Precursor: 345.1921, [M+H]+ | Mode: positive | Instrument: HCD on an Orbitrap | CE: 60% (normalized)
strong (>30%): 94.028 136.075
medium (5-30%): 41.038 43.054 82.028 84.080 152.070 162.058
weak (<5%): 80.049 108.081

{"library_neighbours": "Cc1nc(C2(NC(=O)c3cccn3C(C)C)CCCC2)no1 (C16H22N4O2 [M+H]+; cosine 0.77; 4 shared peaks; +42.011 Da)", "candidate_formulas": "C18H24N4O3 (0.0 ppm), C9H26FN8O3P (-0.4 ppm), C13H27F3N4OS (-2.7 ppm); 23 CHNOPSFCl formulas within 5 ppm", "formula": "C18H24N4O3", "precursor_ion": "C18H25N4O3+", "smiles": "CCCn1cccc1C(=O)N1CCC2CCC21c1nnc(COC)o1"}
